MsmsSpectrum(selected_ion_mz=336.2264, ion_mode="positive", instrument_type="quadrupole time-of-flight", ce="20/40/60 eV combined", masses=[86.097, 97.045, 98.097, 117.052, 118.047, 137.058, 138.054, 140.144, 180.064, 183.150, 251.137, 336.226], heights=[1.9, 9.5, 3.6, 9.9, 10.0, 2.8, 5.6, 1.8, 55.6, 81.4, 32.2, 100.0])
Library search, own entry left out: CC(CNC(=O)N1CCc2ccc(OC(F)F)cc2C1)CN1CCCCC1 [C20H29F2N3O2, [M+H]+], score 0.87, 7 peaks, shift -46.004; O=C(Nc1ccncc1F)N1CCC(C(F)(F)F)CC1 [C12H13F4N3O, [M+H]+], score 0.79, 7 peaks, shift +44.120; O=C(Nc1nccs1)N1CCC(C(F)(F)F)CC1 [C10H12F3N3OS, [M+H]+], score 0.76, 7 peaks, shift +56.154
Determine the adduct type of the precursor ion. [M+H]+
Monoisotopic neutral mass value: 335.2184
Formula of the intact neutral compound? C16H28F3N3O
What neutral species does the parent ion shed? C5H11N (piperidine) to 251.137
Calc. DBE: 3
Connectivity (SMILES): CC(CNC(=O)N1CCC(C(F)(F)F)CC1)CN1CCCCC1
